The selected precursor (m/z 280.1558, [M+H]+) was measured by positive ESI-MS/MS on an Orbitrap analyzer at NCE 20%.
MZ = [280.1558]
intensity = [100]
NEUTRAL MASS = 279.1484
FORMULA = C16H17N5
RDBE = 11
